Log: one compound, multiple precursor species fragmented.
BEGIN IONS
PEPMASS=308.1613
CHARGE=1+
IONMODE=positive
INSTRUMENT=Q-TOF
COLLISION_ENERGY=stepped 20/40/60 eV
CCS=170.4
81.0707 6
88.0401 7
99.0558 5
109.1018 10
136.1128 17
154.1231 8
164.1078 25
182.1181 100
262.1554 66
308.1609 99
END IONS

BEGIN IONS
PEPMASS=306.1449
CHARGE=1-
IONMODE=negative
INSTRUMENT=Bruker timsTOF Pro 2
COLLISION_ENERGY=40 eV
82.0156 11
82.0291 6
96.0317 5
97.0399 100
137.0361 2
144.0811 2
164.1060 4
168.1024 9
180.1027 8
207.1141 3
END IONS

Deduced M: 307.1540 from 308.1613 as [M+H]+; 307.1522 from 306.1449 as [M-H]-.
Assigned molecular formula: C15H21N3O4
Assign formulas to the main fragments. from the [M+H]+ precursor, 262.1554 C14H20N3O2+, 182.1181 C10H16NO2+, 164.1078 C10H14NO+, 136.1128 C9H14N+, 109.1018 C8H13+
Write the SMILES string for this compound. Cc1cc(NC(=O)CN2C(C(=O)O)CC3CCCCC32)no1
